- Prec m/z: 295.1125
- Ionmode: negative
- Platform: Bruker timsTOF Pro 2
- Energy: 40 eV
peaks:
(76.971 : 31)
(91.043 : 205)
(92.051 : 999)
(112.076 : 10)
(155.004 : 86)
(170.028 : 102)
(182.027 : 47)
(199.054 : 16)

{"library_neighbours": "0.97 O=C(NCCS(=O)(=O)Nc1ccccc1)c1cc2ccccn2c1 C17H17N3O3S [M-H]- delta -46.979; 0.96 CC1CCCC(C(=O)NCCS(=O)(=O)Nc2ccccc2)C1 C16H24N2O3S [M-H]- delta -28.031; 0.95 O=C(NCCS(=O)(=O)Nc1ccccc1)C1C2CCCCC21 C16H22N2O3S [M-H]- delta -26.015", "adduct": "[M-H]-", "formula": "C14H20N2O3S", "smiles": "CC(C(=O)NCCS(=O)(=O)Nc1ccccc1)C1CC1"}
